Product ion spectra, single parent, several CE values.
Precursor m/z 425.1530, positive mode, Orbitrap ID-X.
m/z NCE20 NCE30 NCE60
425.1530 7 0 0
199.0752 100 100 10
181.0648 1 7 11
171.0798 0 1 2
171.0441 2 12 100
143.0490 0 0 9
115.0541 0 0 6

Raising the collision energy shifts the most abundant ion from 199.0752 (C13H11O2+) to 171.0441 (C11H7O2+).
By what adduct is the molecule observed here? [M+H]+
Annotated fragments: 199.0752 C13H11O2+; 181.0648 C13H9O+; 171.0441 C11H7O2+
Which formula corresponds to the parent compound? C23H24N2O4S
Structure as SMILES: CCOc1ccc2ccccc2c1C(=O)Nc1ccc(N2CCCCS2(=O)=O)cc1
